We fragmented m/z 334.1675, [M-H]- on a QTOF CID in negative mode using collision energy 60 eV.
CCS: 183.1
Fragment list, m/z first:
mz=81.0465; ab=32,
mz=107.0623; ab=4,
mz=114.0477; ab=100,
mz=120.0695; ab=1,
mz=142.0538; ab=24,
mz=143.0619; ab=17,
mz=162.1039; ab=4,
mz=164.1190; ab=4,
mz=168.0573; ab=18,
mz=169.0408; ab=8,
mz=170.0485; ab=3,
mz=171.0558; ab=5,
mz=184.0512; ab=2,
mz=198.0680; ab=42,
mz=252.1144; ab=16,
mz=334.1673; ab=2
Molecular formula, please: C19H21N5O
Write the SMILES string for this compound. Cc1cnn(C2CCN(C(=O)c3c[nH]nc3-c3ccccc3)CC2)c1
